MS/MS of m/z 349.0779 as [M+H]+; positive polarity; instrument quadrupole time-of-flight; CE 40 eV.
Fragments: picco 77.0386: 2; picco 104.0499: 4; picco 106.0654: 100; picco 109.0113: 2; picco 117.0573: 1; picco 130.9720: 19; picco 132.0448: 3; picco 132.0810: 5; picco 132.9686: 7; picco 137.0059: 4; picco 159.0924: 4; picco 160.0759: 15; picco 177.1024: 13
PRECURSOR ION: C17H18ClN2O2S+
FRAGMENTS: 160.0759 C10H10NO+, 130.9720 C5H4ClS+, 106.0654 C7H8N+
FORMULA: C17H17ClN2O2S
SMILES: O=C(CCc1ccc(Cl)s1)NC1CCN(c2ccccc2)C1=O
